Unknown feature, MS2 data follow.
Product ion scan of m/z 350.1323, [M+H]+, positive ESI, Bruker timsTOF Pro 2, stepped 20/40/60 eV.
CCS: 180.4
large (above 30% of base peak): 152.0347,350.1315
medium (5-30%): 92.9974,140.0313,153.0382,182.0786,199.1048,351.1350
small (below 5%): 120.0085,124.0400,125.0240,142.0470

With [M+H]+ as the ion type, we get M = 350.1323 - 1.0073 = 349.1250.
75 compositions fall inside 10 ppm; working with C17H17F2N3O3 (+3.5 ppm; RDBE 10).
Fragment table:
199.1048 C10H13F2N2+, loss of C7H5NO3
182.0786 C10H10F2N+, loss of C7H8N2O3
152.0347 C7H6NO3+, loss of C10H12F2N2
142.0470 C7H6F2N+, loss of C10H12N2O3
140.0313 C7H4F2N+, loss of C10H14N2O3
120.0085 C6H2NO2+, loss of C11H16F2N2O
92.9974 C5HO2+, loss of C12H17F2N3O
Explained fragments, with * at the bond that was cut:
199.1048 *NC1CCN(c2c(F)cccc2F)C1
182.0786 *C1CCN(c2c(F)cccc2F)C1
152.0347 *C(=O)c1c[nH]c(=O)cc1OC
120.0085 *C(=O)c1c[nH]c(=O)cc1*
Result: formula C17H17F2N3O3, SMILES O(C)c1cc(=O)[nH]cc1C(=O)NC1CCN(c2c(F)cccc2F)C1
